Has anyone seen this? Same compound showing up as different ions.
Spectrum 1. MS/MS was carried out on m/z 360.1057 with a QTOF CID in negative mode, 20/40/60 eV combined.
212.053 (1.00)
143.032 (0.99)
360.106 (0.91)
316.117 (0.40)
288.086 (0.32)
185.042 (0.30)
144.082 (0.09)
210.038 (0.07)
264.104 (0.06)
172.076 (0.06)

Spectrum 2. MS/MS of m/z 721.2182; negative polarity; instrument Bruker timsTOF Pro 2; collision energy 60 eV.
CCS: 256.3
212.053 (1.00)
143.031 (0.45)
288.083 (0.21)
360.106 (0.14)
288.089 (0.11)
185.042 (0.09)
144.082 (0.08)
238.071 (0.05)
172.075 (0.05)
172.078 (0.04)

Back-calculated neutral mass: 361.1130 from 360.1057 as [M-H]-, 361.1127 from 721.2182 as [2M-H]-.
{"formula": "C19H17F2NO4", "fragments": "from the [M-H]- precursor, 316.117 C18H16F2NO2-, 288.086 C16H12F2NO2-, 212.053 C10H8F2NO2-, 144.082 C10H10N-, 143.032 C7H5F2O-", "smiles": "O=C(O)C1CCC(c2ccccc2)N1C(=O)c1ccc(OC(F)F)cc1", "name": "(5S)-1-[4-(difluoromethoxy)benzoyl]-5-phenylpyrrolidine-2-carboxylic acid"}
